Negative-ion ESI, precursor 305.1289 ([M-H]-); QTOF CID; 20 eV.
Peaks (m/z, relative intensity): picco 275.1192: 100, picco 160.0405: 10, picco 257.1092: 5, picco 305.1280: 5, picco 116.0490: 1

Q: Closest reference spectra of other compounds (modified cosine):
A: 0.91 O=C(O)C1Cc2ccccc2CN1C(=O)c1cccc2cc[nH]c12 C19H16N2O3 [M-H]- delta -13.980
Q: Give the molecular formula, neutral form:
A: C19H18N2O2
Q: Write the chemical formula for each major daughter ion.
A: 275.1192 C18H15N2O-; 257.1092 C18H13N2-; 160.0405 C9H6NO2-
Q: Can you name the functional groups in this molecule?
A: amide; alcohol; benzene ring; indole
Q: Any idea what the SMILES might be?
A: c12cccc(C(=O)N3CCc4ccccc4C3CO)c1[nH]cc2
